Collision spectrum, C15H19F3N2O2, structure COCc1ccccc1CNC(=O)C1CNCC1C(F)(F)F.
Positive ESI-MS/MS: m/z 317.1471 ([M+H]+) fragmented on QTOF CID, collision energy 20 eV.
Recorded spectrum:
285.1213; 100% <C14H16F3N2O+> / 256.0947; 35% <C13H13F3NO+> / 132.0814; 27% / 317.1477; 25% <C15H20F3N2O2+> / 121.0652; 21% <C8H9O+> / 118.0656; 19% <C8H8N+> / 105.0703; 13% <C8H9+> / 166.0478; 9% <C6H7F3NO+> / 138.0532; 8% <C5H7F3N+> / 93.0702; 4% <C7H9+> / 165.0634; 3% <C6H8F3N2+> / 120.0812; 3% <C8H10N+>.
CCS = 169.7
